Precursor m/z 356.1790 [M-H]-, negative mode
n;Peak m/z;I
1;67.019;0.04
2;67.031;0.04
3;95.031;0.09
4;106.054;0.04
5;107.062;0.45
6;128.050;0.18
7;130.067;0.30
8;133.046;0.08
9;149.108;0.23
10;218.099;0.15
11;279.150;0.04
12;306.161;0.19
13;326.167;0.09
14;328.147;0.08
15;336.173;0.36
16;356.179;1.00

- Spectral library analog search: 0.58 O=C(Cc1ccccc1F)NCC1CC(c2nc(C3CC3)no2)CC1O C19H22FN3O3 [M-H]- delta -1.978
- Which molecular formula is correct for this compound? C20H24FN3O2
- Looking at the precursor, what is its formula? C20H23FN3O2-
- Write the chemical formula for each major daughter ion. 336.173 C20H22N3O2-; 306.161 C19H20N3O-; 149.108 C9H13N2-; 128.050 C9H6N-; 107.062 C6H7N2-
- Functional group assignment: amide; benzene ring; pyrazole; aryl fluoride
- SMILES: CC(C)n1nccc1C1OCCC1C(=O)NC1CC1c1ccccc1F
- Give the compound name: (2S,3S)-N-[2-(2-fluorophenyl)cyclopropyl]-2-[1-(propan-2-yl)-1H-pyrazol-5-yl]oxolane-3-carboxamide
- Which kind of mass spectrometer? Bruker timsTOF Pro 2
- Energy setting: 20/40/60 eV combined
- Collision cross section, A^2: 189.5
